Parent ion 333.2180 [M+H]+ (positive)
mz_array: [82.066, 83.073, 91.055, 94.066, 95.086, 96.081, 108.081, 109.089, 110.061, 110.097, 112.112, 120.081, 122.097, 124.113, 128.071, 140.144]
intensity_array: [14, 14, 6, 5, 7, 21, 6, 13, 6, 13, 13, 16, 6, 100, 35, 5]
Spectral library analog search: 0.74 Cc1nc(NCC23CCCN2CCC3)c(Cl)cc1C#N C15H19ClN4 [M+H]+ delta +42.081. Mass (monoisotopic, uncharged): 332.2100. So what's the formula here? C19H28N2O3. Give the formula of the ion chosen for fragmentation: C19H29N2O3+. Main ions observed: 124.113 C8H14N+; 120.081 C8H10N+; 96.081 C6H10N+. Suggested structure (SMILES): CCCC1(C(=O)OCC)CCCN1CC(=O)Nc1ccccc1C. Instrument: Bruker timsTOF Pro 2. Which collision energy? 60 eV. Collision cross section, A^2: 180.5.
